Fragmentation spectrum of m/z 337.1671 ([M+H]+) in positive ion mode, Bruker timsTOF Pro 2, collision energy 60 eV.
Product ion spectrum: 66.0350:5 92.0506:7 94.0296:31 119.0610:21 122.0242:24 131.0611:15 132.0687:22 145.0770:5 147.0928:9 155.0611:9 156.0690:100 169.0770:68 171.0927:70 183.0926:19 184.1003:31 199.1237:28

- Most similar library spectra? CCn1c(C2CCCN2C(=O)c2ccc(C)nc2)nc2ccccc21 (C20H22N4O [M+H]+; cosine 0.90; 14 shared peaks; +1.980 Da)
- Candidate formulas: C8H23ClF2N8O2 (-0.7 ppm), C19H20N4O2 (+3.6 ppm), C10H23F3N4O5 (-6.6 ppm), C14H20F4N4O (+7.4 ppm), C9H24N10S2 (-8.5 ppm); 41 CHNOPSFCl formulas within 10 ppm
- Molecular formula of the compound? C19H20N4O2
- Functional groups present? amide, benzene ring, pyridine, pyrrolidine, imidazole
- Deduced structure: CCn1c(C2CCCN2C(=O)c2cc[nH]c(=O)c2)nc2ccccc21
